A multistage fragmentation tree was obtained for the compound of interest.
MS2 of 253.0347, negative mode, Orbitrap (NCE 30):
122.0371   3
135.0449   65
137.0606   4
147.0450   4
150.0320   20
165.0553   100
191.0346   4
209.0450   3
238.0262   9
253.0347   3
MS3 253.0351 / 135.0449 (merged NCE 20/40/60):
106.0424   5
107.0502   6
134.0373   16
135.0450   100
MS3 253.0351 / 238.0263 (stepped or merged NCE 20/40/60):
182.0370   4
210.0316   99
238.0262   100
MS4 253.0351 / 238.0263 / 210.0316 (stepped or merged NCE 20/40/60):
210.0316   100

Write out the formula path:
C11H9O7-, minus C3H2O5 gives C8H7O2-
adduct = [M-H]-
formula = C11H10O7
class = Benzenoids > Benzene and substituted derivatives > Benzoic acids and derivatives
smiles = COc1c(C)c(O)c(C(=O)O)c2c1C(=O)OC2O
name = (+/-)-strobide B
